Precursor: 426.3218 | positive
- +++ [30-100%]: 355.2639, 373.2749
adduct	[M+NH4]+
candidate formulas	C20H36F4N4 (+0.9 ppm), C24H40O5 (+1.0 ppm), C25H44S2 (-1.1 ppm), C22H45FOS2 (-3.9 ppm); 15 CHNOPSFCl formulas within 5 ppm
formula	C24H40O5
class	Steroids and steroid derivatives / Bile acids, alcohols and derivatives
smiles	CC(CCC(=O)O)C1CCC2C3C(O)CC4CC(O)CCC4(C)C3CC(O)C12C
reported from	Homo sapiens, Caenorhabditis elegans
instrument	Orbitrap ID-X
collision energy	NCE 15%
